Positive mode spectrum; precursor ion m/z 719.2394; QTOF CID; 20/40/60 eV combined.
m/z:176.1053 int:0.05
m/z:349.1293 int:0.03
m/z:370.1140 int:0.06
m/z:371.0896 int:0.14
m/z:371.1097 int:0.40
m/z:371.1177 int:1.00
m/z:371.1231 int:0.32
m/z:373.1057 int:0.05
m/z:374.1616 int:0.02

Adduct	[2M+Na]+
Neutral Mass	348.1256
Formula	C16H20N4O3S
Smiles	CNC(=O)C1CN(S(=O)(=O)c2ccccc2)CC1c1cnn(C)c1
